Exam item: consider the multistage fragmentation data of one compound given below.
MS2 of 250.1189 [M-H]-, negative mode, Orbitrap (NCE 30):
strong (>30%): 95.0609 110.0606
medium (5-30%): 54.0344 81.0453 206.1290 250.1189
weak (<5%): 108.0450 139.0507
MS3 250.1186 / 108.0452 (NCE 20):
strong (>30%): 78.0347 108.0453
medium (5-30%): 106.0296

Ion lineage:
C12H16N3O3-, minus C6H10N2O2 gives C6H6NO-
{"formula": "C12H17N3O3", "smiles": "Cc1cc(C(=O)N2CCCCC2C(=O)O)n(C)n1"}
